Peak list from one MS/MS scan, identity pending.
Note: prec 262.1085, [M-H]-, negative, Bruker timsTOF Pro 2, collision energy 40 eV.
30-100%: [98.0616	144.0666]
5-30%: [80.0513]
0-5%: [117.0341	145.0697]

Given [M-H]-, one obtains M = 262.1085 + 1.0073 = 263.1158 Da.
10 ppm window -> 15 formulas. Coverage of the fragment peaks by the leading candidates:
C14H17NO4 +0.1 ppm, 98%
C12H19F2NOS +0.9 ppm, 97%
C7H17N7O2S -2.5 ppm, 97%
C9H18ClN5O2 +3.3 ppm, 95%
C7H14FN7O3 +5.9 ppm, 98%
Candidate C14H17NO4 preferred (+0.1 ppm, RDBE 7); candidates such as C7H14FN7O3 achieve the same coverage only with more heteroatom kinds.
Working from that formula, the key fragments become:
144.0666 C6H10NO3-, loss of C8H6O
117.0341 C8H5O-, loss of C6H11NO3
98.0616 C5H8NO-, loss of C9H8O3
80.0513 C5H6N-, loss of C9H10O4
Substructure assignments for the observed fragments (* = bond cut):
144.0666 *N1CCCC(O)(C(=O)O)C1
117.0341 *C(=O)Cc1ccccc1
98.0616 *N1CCCC(*)(O)C1
ID: O=C(Cc1ccccc1)N1CCCC(O)(C(=O)O)C1  FORMULA: C14H17NO4
Because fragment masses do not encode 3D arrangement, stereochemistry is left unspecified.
